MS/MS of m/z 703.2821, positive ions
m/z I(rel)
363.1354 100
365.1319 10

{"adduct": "[2M+Na]+", "formula": "C16H24N2O4S", "instrument": "Bruker timsTOF Pro 2", "collision_energy": "60 eV", "ccs": "240.4"}
